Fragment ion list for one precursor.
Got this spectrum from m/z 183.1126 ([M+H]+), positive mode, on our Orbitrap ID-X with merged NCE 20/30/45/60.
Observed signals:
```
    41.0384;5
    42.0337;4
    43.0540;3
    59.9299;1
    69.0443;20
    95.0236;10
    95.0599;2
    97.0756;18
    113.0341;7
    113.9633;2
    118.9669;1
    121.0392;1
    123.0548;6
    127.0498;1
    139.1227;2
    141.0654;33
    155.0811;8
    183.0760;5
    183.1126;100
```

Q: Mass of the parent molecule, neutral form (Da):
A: 182.1055
Q: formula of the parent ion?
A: C9H15N2O2+
Q: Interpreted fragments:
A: 155.0811 C7H11N2O2+, 141.0654 C6H9N2O2+, 97.0756 C5H9N2+, 95.0236 C4H3N2O+, 69.0443 C3H5N2+
Q: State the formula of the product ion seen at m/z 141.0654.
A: C6H9N2O2+
Q: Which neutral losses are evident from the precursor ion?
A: C2H4 (ethylene) to 155.0811; C3H6 (propene) to 141.0654
Q: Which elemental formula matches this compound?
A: C9H14N2O2
Q: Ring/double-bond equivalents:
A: 4
Q: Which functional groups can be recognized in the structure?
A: carboxylic acid; pyrazole
Q: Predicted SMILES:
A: CC(C)c1nn(CC)cc1C(=O)O
